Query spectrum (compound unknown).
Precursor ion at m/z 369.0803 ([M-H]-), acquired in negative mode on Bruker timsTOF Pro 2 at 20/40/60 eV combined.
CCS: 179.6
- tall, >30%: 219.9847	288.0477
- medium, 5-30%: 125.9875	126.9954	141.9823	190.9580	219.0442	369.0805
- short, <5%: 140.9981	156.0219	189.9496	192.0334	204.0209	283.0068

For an [M-H]- ion, the uncharged species has mass 369.0803 + 1.0073 = 370.0876 Da.
Of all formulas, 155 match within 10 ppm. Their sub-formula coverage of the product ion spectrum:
C15H17Cl2FN6 0.0 ppm, 99%
C10H16F2N6O5S +1.3 ppm, 99%
C13H18N6O3S2 -1.6 ppm, 99%
C14H24Cl2N2O3S -2.4 ppm, 99%
C15H19ClN4O3S +2.5 ppm, 99%
Fragment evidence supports C15H19ClN4O3S and C15H17Cl2FN6 equally; accepted formula C15H19ClN4O3S at +2.5 ppm with RDBE 8.
Key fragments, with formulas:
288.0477 C12H15ClNO3S-, loss of C3H3N3
283.0068 C10H8ClN4O2S-, loss of C5H10O
219.9847 C7H7ClNO3S-, loss of C8H11N3
190.9580 C6H4ClO3S-, loss of C9H14N4
126.9954 C6H4ClO-, loss of C9H14N4O2S
Answer: 5-chloro-2-(2-cyclopropylethoxy)-N-methyl-N-[(4H-1,2,4-triazol-3-yl)methyl]benzene-1-sulfonamide; C15H19ClN4O3S; CN(Cc1nnc[nH]1)S(=O)(=O)c1cc(Cl)ccc1OCCC1CC1
